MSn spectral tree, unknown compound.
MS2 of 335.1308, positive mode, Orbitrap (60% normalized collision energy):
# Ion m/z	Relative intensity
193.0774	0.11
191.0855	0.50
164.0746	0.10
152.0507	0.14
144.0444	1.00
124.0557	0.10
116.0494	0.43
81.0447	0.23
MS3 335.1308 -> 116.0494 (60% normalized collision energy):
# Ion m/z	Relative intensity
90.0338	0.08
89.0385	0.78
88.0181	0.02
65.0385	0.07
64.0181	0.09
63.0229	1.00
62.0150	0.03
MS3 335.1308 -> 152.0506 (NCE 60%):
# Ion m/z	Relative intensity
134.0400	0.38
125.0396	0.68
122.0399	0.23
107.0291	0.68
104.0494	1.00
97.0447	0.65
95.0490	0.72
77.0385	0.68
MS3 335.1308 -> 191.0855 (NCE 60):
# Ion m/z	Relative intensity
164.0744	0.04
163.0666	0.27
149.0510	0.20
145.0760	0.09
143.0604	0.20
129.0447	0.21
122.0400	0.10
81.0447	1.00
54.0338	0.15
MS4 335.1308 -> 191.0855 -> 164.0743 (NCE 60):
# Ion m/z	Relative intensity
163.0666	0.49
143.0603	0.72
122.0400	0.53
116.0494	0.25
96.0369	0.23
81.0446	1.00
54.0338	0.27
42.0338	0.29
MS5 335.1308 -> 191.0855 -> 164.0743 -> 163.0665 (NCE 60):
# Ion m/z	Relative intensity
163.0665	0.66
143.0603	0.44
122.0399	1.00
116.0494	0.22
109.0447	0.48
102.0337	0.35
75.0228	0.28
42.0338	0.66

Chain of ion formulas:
C19H16FN4O+ -(C11H10FN3O)-> C8H6N+
Q: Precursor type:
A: [M+H]+
Q: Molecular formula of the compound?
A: C19H15FN4O
Q: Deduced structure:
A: Cc1c(C#N)cccc1C(=O)Nc1ccc(-n2ccnc2C)c(F)c1
